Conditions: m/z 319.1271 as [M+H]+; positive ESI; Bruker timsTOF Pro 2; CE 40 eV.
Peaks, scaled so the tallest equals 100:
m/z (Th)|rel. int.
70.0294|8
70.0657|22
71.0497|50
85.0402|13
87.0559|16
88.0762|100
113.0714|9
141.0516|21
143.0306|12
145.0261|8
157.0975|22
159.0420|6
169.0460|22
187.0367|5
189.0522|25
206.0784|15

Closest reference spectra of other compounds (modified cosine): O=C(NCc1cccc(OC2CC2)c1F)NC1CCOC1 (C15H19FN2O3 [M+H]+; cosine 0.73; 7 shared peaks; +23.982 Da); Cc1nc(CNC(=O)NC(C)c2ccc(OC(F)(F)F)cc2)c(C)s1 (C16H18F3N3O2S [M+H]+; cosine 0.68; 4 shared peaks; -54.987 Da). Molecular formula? C14H17F3N2O3. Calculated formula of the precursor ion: C14H18F3N2O3+. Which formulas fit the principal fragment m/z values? 206.0784 C9H11F3NO+; 189.0522 C9H8F3O+; 169.0460 C9H7F2O+; 157.0975 C7H13N2O2+; 88.0762 C4H10NO+; 87.0559 C3H7N2O+; 71.0497 C4H7O+; 70.0657 C4H8N+. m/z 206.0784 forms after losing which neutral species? C5H7NO2. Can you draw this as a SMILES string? O=C(NCCOc1ccc(C(F)(F)F)cc1)NC1CCOC1. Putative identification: 3-(oxolan-3-yl)-1-{2-[4-(trifluoromethyl)phenoxy]ethyl}urea.
